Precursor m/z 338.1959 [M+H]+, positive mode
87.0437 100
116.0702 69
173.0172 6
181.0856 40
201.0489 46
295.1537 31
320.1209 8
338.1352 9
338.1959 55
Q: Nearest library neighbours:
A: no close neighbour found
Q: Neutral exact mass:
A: 337.1889
Q: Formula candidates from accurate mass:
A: C16H29F2NO2S (-0.2 ppm), C18H27NO5 (-0.9 ppm), C11H24FN7O4 (+3.7 ppm), C15H28FNO6 (-4.3 ppm); 12 CHNOPSFCl formulas within 5 ppm
Q: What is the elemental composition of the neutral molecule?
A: C18H27NO5
Q: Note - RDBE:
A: 6
Q: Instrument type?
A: Orbitrap ID-X
Q: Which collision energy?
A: 20% (normalized)
